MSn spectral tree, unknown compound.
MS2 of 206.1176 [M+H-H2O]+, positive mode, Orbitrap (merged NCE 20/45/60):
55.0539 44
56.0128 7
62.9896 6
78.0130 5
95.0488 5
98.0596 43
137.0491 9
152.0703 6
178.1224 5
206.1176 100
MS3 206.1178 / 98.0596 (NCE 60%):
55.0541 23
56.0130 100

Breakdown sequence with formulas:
C12H16NO2+, minus C7H8O gives C5H8NO+
{"formula": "C12H17NO3", "smiles": "O=C(O)C1CC=CCC1C(=O)N1CCCC1"}
